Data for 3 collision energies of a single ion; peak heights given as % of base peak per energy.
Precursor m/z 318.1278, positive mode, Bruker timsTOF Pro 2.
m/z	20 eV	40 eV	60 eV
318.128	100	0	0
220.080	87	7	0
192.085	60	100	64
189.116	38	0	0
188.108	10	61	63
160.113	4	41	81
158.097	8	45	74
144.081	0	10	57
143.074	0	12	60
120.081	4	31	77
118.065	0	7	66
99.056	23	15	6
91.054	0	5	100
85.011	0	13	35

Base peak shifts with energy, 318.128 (C16H20N3O2S+) first, then 91.054 (C7H7+) at the top of the ramp.
{"adduct": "[M+H]+", "formula": "C16H19N3O2S", "smiles": "Cc1ccc(N2CCCC(SCc3noc(C)n3)C2=O)cc1"}
